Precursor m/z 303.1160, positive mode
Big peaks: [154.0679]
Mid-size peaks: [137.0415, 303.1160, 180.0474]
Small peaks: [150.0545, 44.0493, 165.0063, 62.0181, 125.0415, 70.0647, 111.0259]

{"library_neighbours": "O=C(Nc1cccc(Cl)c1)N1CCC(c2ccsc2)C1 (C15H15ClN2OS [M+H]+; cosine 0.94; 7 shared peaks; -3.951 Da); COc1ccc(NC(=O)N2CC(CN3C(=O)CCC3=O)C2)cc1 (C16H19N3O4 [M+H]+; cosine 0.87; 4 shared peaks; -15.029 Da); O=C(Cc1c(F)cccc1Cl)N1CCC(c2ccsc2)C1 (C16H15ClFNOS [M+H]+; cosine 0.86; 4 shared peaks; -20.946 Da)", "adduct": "[M+H]+", "neutral_mass": "302.1089", "candidate_formulas": "C16H18N2O2S (-0.6 ppm), C7H20FN6O2PS (-0.9 ppm), C16H15F5 (-2.2 ppm), C9H18N8S2 (-2.9 ppm); 24 CHNOPSFCl formulas within 5 ppm", "formula": "C16H18N2O2S", "fragments": "180.0474 C9H10NOS+; 154.0679 C8H12NS+; 137.0415 C8H9S+", "groups": "methoxy; urea; benzene ring; pyrrolidine; thiophene", "smiles": "s1cccc1C1CCN(C(=O)Nc2cccc(OC)c2)C1", "instrument": "Orbitrap ID-X", "collision_energy": "NCE 30%"}
